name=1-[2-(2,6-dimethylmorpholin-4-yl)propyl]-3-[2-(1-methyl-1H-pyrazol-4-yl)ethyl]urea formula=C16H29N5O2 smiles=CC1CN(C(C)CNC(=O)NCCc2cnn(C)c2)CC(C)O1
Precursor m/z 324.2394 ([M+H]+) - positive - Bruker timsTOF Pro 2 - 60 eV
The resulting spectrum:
strong (>30%): 109.0763
medium (5-30%): 82.0652 83.0603 98.0965
weak (<5%): 67.0416 68.0494 80.0497 81.0446 152.0826 156.1384
